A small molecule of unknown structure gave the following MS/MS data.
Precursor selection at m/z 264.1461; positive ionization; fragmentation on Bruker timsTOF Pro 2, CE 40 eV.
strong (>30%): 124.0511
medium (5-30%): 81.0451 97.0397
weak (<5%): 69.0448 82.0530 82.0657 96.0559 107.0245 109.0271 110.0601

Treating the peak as [M+H]+ leaves a neutral of 264.1461 - 1.0073 = 263.1388 Da.
Formula: C12H17N5O2, +2.3 ppm, RDBE 7 (one of 8 candidates at 10 ppm).
Can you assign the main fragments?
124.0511 C5H6N3O+, loss of C7H12N2O
110.0601 C6H8NO+, loss of C6H10N4O
107.0245 C5H3N2O+, loss of C7H15N3O
96.0559 C4H6N3+, loss of C8H12N2O2
82.0530 C4H6N2+, loss of C8H12N3O2
81.0451 C4H5N2+, loss of C8H13N3O2
Fragment-to-structure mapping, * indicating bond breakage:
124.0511 *C(=O)Nc1cnn(C)c1
110.0601 *Cc1c(C)noc1C
96.0559 *Nc1cnn(C)c1
82.0530 *c1cnn(C)c1
Formula C12H17N5O2 - structure Cc1noc(C)c1CN(C)C(=O)Nc1cnn(C)c1.
